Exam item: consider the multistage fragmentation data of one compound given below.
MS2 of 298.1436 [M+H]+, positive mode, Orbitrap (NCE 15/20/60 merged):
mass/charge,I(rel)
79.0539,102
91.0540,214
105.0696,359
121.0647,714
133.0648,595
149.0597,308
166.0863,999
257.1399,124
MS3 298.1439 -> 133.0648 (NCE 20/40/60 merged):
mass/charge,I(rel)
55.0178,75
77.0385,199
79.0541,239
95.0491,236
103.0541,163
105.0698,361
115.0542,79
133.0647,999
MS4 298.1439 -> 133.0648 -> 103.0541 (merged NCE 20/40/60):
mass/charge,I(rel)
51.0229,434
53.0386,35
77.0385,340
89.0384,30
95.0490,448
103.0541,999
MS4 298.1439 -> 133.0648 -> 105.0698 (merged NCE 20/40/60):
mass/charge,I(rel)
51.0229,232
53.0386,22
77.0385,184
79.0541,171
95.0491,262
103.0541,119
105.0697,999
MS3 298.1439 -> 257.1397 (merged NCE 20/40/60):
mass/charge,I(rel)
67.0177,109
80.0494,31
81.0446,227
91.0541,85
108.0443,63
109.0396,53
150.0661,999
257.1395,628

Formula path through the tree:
C18H20NO3+ -(C9H11NO2)-> C9H9O+ -(CH2O)-> C8H7+
C18H20NO3+ -(C9H11NO2)-> C9H9O+ -(CO)-> C8H9+
C18H20NO3+ -(C2HO)-> C16H19NO2+
FORMULA: C18H19NO3
SMILES: COc1cccc(CC(=O)NC2c3ccccc3CC2O)c1
